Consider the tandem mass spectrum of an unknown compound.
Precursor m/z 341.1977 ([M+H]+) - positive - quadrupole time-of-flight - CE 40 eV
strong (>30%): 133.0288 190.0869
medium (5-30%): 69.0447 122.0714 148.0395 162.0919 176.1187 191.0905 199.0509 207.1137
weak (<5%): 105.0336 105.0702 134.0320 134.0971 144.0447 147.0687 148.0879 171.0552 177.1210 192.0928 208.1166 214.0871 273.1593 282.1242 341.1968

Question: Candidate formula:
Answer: C19H24N4O2
Question: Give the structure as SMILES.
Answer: CCN(C)C(=O)c1cccc(C(=O)NC2CCCC2n2ccnc2)c1
